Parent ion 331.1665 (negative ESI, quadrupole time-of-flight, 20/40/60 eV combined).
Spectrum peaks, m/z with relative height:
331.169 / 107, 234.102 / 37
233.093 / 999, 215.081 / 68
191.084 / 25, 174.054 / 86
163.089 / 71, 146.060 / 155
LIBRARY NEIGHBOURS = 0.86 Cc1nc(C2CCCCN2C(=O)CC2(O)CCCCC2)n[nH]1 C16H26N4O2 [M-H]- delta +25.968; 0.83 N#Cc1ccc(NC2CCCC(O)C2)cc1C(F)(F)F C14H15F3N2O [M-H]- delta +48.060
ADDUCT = [M-H]-
NEUTRAL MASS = 332.1736
CANDIDATE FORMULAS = C18H24N2O4 (+0.5 ppm), C15H25FN2O5 (-2.9 ppm), C11H21F5N6 (-3.0 ppm), C13H25ClN6O2 (+3.1 ppm), C16H29FN2S2 (-5.5 ppm); 35 CHNOPSFCl formulas within 10 ppm
FORMULA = C18H24N2O4
SMILES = C(=O)(CC1(O)CCCCC1)NC(C)c1ccc2c(c1)NC(=O)CO2
NAME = 2-(1-hydroxycyclohexyl)-N-[1-(3-oxo-3,4-dihydro-2H-1,4-benzoxazin-6-yl)ethyl]acetamide
